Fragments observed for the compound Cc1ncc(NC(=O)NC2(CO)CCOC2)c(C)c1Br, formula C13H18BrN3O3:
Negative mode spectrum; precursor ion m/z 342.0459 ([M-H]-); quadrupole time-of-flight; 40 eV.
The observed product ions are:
large (above 30% of base peak) | 78.919 [Br-] 142.051 [C6H8NO3-] 198.987 [C7H8BrN2-]
small (below 5%) | 112.040 [C5H6NO2-]
CCS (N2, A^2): 172.3
